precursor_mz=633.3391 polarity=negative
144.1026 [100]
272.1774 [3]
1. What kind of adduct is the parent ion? [2M-H]-
2. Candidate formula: C17H23N3O3
3. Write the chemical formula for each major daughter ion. 144.1026 C7H14NO2-
4. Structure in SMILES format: Cn1nc(CC(=O)N(CC(=O)O)CC(C)(C)C)c2ccccc21
5. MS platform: Bruker timsTOF Pro 2
6. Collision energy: 60 eV
7. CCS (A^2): 248.7
